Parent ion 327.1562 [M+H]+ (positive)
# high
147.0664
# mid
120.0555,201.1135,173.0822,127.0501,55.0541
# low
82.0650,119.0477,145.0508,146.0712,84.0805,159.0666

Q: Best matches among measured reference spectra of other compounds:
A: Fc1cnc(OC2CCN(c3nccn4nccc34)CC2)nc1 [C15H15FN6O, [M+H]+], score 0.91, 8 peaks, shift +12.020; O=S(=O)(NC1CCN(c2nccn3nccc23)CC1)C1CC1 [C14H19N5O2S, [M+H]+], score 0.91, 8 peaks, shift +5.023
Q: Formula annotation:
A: C16H18N6O2
Q: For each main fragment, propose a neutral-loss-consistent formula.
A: 201.1135 C11H13N4+; 173.0822 C9H9N4+; 147.0664 C7H7N4+; 127.0501 C5H7N2O2+; 120.0555 C6H6N3+; 119.0477 C6H5N3+; 82.0650 C5H8N+; 55.0541 C4H7+
Q: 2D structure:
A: COc1cnc(OC2CCN(c3ccc4nccn4n3)CC2)nc1
Q: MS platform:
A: Orbitrap ID-X
Q: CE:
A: NCE 60
